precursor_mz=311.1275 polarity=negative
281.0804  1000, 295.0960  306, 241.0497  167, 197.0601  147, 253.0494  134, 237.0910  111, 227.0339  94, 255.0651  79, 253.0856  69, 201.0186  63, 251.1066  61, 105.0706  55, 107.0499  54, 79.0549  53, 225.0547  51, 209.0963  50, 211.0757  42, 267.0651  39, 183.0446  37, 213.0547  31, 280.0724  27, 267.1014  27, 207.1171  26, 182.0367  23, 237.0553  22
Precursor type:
[M-H]-
Identify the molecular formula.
C19H20O4
Based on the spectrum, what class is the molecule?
Coumarins and derivatives / Pyranocoumarins
SMILES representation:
C=CC(C)(C)c1c2c(c(O)c3ccc(=O)oc13)C=CC(C)(C)O2
Structure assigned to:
nor-Dentatin
Where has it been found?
Clausena excavata, Citrus trifoliata and others
Which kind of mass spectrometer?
Orbitrap ID-X
Collision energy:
NCE 60%
